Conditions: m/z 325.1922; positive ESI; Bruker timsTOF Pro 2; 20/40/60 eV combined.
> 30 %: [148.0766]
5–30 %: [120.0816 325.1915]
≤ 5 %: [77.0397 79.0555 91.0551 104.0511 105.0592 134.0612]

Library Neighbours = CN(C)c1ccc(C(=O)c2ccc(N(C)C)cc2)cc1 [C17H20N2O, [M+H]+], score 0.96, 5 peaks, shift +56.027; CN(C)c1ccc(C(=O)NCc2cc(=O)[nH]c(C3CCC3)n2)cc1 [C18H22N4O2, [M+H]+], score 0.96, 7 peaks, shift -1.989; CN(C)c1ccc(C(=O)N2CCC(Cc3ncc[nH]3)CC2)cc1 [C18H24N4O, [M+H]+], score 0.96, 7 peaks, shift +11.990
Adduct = [M+H]+
Formula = C20H24N2O2
Fragments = 148.0766 C9H10NO+, 120.0816 C8H10N+, 105.0592 C7H7N+, 77.0397 C6H5+
Rdbe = 10
Groups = amide; aniline nitrogen; benzene ring; piperidine
Smiles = CN(C)c1ccc(C(=O)N2CCC(Oc3ccccc3)CC2)cc1
